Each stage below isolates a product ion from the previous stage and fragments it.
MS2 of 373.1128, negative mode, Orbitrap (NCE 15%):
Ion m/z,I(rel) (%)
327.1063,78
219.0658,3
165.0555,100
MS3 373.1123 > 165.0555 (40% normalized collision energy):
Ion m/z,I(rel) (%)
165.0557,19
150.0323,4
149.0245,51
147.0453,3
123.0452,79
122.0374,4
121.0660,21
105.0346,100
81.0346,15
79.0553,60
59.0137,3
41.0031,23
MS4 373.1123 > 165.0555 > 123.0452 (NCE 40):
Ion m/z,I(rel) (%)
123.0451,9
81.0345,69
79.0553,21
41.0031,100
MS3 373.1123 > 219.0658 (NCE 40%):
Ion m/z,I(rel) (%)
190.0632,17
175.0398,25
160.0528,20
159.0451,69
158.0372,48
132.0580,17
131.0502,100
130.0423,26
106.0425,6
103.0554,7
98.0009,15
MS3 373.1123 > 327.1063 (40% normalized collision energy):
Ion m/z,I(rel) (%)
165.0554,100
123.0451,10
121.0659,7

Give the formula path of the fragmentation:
C16H21O10- -(C7H12O7)-> C9H9O3- -(C2H2O)-> C7H7O2-
C16H21O10- -(C4H10O6)-> C12H11O4-
C16H21O10- -(CH2O2)-> C15H19O8-
- What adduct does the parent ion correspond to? [M+HCOO]-
- What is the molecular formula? C15H20O8
- State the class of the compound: Organooxygen compounds / Carbohydrates and carbohydrate conjugates
- What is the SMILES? CC(=O)c1c(C)cc(OC2OC(CO)C(O)C(O)C2O)cc1O
